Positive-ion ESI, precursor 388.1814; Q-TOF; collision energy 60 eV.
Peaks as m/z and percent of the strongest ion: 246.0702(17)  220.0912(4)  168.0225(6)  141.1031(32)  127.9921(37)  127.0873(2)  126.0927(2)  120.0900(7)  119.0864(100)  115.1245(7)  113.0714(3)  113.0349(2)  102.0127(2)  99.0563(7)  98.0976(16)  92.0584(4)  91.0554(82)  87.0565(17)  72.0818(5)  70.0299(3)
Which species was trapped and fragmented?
[M+H]+
Give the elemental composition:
C19H25N5O2S
Molecular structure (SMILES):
CC(C)C1C(=O)NCCN1C(=O)Nc1nnc(C(C)(C)c2ccccc2)s1
